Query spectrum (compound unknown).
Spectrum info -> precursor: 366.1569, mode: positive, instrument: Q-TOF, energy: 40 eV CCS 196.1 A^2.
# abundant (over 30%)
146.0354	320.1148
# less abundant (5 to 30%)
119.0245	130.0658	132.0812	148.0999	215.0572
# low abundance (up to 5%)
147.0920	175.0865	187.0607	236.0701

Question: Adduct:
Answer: [M+H]+
Question: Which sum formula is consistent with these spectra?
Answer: C19H19N5O3
Question: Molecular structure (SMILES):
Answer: CCOC(=O)c1cnn2c(C(=O)N3CCCC3c3ccncc3)ccnc12
